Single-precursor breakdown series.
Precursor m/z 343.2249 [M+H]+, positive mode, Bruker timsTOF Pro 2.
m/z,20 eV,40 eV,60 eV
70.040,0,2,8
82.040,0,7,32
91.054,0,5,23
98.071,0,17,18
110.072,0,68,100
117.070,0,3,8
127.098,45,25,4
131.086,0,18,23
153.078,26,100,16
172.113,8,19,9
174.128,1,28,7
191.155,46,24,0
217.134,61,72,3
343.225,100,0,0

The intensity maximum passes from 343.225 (C18H27N6O+) at low energy to 110.072 (C5H8N3+) at high energy.
Predicted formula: C18H26N6O
SMILES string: CCn1cnnc1CNC(=O)NCC1CN(C)CC1c1ccccc1
